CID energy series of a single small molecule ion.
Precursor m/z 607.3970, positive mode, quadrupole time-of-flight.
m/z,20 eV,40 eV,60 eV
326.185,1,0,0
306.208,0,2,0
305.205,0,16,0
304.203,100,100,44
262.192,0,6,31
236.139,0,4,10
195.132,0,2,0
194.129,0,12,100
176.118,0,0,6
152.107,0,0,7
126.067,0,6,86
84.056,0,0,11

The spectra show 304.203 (C17H26N3O2+) as the strongest signal at low energy, with 194.129 (C10H16N3O+) taking its place at high energy.
- What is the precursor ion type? [2M+H]+
- Propose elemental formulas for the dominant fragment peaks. 304.203 C17H26N3O2+, 262.192 C15H24N3O+, 194.129 C10H16N3O+, 126.067 C5H8N3O+
- Which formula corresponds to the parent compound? C17H25N3O2
- Annotation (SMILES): o1nc(C2CC(=O)N(CC3CCC3)C2)nc1CCC1CCC1
